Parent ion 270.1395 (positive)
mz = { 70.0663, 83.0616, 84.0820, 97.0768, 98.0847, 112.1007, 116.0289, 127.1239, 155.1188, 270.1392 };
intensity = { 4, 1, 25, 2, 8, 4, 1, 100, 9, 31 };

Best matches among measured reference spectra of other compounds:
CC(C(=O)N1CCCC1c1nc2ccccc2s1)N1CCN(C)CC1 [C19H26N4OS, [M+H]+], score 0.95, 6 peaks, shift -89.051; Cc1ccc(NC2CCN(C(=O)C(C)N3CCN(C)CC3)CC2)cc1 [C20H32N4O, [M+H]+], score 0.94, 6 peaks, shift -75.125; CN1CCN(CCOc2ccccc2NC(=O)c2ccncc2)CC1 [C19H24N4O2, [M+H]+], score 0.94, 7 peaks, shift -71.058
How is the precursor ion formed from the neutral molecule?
[M+H]+
Formulas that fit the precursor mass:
C12H25Cl2NO (+3.4 ppm), C11H19N5OS (+4.4 ppm), C10H21ClFN3O2 (+5.9 ppm); 16 CHNOPSFCl formulas within 10 ppm
Deduce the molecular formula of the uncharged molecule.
C11H19N5OS
Notes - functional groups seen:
amide, tertiary amine, piperazine
Structure, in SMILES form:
CCN1CCN(CC(=O)Nc2nnc(C)s2)CC1
What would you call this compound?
2-(4-ethylpiperazin-1-yl)-N-(5-methyl-1,3,4-thiadiazol-2-yl)acetamide
MS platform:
Bruker timsTOF Pro 2
Energy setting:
stepped 20/40/60 eV
Collision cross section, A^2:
162.2
